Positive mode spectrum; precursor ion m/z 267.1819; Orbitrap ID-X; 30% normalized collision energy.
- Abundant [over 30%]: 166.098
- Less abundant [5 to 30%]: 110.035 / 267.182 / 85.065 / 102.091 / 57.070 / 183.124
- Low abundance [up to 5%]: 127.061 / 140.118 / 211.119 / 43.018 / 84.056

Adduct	[M+H]+
Neutral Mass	266.1743
Formula	C13H22N4O2
Fragments	166.098 C8H12N3O+, 110.035 C4H4N3O+, 102.091 C5H12NO+, 85.065 C5H9O+, 57.070 C4H9+
Diagnostic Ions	57.070 = butyl cation
Smiles	CC(C)Cn1cc(NC(=O)NC2(C)CCOC2)cn1
